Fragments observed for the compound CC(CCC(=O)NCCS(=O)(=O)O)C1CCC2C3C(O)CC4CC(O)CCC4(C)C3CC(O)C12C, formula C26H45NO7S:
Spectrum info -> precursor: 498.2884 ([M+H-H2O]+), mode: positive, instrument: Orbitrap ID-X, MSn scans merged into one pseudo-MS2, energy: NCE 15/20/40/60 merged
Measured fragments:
intense (above 30% of base peak): m/z 126.022 337.253 462.267
moderate (5-30%): m/z 95.085 105.070 107.085 119.085 133.101 145.101 157.101 171.117 185.132 208.064 209.132 319.243 480.278
